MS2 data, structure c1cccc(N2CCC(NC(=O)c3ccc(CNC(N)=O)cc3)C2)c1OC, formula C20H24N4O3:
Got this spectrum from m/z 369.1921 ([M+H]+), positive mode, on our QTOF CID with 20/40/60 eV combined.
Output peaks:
77.0389/0.03 C6H5+
89.0387/0.08 C7H5+
104.0498/0.06 C7H6N+
106.0652/0.03 C7H8N+
120.0446/0.04 C7H6NO+
121.0522/0.04
132.0450/0.29 C8H6NO+
134.0592/0.04 C8H8NO+
136.0765/0.06 C8H10NO+
160.0400/0.29 C9H6NO2+
160.0767/0.03 C10H10NO+
161.0837/0.05
174.0921/0.03 C11H12NO+
176.1077/0.18 C11H14NO+
177.0666/0.62 C9H9N2O2+
191.1188/0.02 C11H15N2O+
369.1926/1.00 C20H25N4O3+
CCS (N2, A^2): 197.1
